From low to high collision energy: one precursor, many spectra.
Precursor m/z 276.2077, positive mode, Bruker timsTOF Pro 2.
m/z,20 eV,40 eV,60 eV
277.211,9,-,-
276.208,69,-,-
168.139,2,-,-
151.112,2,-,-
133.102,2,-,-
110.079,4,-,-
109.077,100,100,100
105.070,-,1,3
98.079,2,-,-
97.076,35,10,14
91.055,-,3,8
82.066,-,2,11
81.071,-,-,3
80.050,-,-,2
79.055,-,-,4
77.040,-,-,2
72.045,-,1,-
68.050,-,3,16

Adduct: [M+H]+
Fragments: 109.077 C6H9N2+; 97.076 C5H9N2+; 82.066 C5H8N+; 68.050 C4H6N+
Formula: C16H25N3O
Smiles: C1(C(=O)NCc2c(C)n[nH]c2C)CC1C1CCCCC1
